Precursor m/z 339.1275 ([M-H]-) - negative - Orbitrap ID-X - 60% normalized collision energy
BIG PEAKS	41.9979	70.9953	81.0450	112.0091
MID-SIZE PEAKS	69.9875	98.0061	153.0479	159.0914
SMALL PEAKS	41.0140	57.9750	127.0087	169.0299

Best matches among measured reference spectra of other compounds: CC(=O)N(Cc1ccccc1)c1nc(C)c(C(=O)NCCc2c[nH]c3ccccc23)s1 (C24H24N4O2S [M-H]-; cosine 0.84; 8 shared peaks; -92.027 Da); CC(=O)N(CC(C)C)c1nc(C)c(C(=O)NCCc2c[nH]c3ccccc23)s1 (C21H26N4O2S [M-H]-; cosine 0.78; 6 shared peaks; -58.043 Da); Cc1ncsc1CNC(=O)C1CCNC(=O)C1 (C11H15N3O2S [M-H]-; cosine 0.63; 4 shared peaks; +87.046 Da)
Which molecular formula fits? C18H20N4OS
Which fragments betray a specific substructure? 41.9979 = cyanate
Calc. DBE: 11
Can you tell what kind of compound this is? Indoles and derivatives / Indoles
Which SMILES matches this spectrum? Cc1nc(NC2CC2)sc1C(=O)NCCc1c[nH]c2ccccc12
